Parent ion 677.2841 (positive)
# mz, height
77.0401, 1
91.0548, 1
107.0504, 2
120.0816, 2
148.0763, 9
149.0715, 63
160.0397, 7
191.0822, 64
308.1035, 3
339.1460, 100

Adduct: [2M+H]+
Formula: C18H18N4O3
Fragments: 339.1460 C18H19N4O3+; 149.0715 C8H9N2O+; 148.0763 C9H10NO+
Rdbe: 12
Smiles: CNC(=O)c1ccc(CNc2nc(-c3cccc(OC)c3)no2)cc1
Instrument: Bruker timsTOF Pro 2
Collision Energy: 20/40/60 eV combined
Ccs: 243.8
